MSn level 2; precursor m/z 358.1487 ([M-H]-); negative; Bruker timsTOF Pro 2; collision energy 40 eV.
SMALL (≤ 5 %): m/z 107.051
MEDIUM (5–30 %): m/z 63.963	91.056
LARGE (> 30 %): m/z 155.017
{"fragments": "155.017 C7H7O2S-, 91.056 C7H7-, 63.963 O2S-", "formula": "C20H25NO3S", "rdbe": "9", "smiles": "CCc1cccc(CC)c1NC(=O)CCS(=O)(=O)c1ccc(C)cc1"}
